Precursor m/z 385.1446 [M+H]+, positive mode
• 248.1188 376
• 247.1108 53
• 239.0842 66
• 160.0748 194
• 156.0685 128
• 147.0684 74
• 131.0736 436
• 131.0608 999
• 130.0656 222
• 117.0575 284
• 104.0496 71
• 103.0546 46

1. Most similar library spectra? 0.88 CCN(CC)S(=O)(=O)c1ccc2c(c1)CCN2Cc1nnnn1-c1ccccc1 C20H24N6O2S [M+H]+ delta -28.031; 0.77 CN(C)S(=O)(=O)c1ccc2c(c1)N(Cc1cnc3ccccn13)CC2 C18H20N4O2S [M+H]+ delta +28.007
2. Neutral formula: C18H20N6O2S
3. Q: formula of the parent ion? C18H21N6O2S+
4. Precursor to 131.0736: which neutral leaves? C9H12N5O2S
5. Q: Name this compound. N,N-dimethyl-1-[(1-phenyl-1H-1,2,3,4-tetrazol-5-yl)methyl]-2,3-dihydro-1H-indole-5-sulfonamide
6. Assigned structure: CN(C)S(=O)(=O)c1ccc2c(c1)CCN2Cc1nnnn1-c1ccccc1
7. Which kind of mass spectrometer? Bruker timsTOF Pro 2
8. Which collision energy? 40 eV
9. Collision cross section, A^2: 193.4
